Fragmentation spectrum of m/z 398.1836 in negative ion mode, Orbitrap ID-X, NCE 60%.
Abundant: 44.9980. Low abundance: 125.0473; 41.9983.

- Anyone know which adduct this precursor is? [M+HCOO]-
- What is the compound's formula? C19H23N5O2
- What's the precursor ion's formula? C20H24N5O4-
